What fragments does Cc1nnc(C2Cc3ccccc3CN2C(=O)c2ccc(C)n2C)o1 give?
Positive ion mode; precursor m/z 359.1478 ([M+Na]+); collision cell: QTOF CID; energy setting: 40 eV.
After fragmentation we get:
<peaks>
207.0561	2.0
176.1291	7.3
122.0608	100.0
94.0666	6.0
68.0354	4.2
</peaks>
Collision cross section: 189.9
